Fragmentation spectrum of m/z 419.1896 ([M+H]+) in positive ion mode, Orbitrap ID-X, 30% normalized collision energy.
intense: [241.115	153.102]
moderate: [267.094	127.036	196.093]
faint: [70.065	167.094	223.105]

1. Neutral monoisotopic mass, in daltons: 418.1816
2. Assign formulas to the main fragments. 267.094 C13H13F2N2O2+; 241.115 C12H15F2N2O+; 223.105 C12H13F2N2+; 196.093 C11H12F2N+; 153.102 C8H13N2O+; 127.036 C7H5F2+; 70.065 C4H8N+
3. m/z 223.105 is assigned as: C12H13F2N2+
4. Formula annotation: C21H24F2N4O3
5. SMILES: C1CCN(Cc2ccc(F)cc2F)C(=O)C1NC(=O)NCc1noc2c1CCCC2
